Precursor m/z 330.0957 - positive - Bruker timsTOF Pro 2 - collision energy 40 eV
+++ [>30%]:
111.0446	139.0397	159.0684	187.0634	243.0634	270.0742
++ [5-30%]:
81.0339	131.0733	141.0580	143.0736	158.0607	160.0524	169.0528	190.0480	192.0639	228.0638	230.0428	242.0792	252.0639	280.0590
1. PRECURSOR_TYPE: [M+H]+
2. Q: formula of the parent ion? C15H15F3NO4+
3. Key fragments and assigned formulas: 270.0742 C13H11F3NO2+; 242.0792 C12H11F3NO+; 159.0684 C10H9NO+
4. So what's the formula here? C15H14F3NO4
5. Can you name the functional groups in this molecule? amide; methoxy; benzene ring; furan; trifluoromethyl
6. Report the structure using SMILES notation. COCc1ccc(C(=O)Nc2cccc(OCC(F)(F)F)c2)o1
7. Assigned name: 5-(methoxymethyl)-N-[3-(2,2,2-trifluoroethoxy)phenyl]furan-2-carboxamide
